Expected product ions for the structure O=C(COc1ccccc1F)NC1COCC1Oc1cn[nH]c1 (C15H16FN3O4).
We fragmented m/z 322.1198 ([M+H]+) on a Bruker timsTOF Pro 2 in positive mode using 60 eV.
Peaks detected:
- Less abundant: 125.0401 75.0232 80.0496 121.0401 111.0551 84.0450 84.0319 74.0156 107.0608 96.0451 110.0479 85.0398 81.0450
- Abundant: 95.0296 97.0443 77.0389
